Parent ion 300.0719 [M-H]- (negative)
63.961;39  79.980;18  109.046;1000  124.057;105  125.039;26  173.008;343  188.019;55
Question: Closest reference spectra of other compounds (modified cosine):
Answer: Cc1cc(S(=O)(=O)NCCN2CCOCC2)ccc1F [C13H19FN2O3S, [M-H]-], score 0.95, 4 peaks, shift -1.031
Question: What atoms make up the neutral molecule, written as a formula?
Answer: C13H16FNO4S
Question: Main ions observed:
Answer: 188.019 C7H7FNO2S-; 173.008 C7H6FO2S-; 109.046 C7H6F-; 63.961 O2S-
Question: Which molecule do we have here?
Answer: 1-(4-fluoro-3-methylbenzenesulfonyl)-3-methylpyrrolidine-3-carboxylic acid
Question: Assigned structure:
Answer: C1CC(C)(C(=O)O)CN1S(=O)(=O)c1ccc(F)c(C)c1
Question: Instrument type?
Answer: Bruker timsTOF Pro 2
Question: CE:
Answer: 60 eV
Question: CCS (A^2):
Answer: 161.3
